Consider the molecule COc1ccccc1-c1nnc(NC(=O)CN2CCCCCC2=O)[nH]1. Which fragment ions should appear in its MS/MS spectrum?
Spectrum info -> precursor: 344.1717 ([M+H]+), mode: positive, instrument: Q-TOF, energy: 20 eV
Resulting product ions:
154.0868 | 100; 126.0918 | 31; 191.0932 | 19; 344.1726 | 5; 326.1617 | 3; 98.0972 | 3.
